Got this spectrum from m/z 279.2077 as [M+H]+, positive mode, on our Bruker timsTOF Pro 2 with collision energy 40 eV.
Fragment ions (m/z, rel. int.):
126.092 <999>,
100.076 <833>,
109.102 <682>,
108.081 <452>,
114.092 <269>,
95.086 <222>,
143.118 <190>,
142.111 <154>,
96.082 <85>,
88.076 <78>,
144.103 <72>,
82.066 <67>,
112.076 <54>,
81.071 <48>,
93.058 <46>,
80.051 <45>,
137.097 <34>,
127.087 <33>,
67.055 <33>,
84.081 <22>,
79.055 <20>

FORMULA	C16H26N2O2
SMILES	O=C(CC1CC2CCC1C2)N1CC(N2CCC(O)C2)C1
